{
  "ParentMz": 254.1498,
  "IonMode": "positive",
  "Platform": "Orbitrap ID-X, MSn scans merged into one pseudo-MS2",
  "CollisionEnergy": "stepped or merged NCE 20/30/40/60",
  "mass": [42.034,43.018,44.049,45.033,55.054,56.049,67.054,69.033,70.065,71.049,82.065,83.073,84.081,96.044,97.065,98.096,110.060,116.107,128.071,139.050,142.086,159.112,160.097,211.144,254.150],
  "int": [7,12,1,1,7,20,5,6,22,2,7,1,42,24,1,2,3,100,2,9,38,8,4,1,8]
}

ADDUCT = [M+H]+
FORMULA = C12H19N3O3
SMILES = COC1CCCN(C(=O)NCc2ncoc2C)C1
NAME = 3-methoxy-N-[(5-methyl-1,3-oxazol-4-yl)methyl]piperidine-1-carboxamide
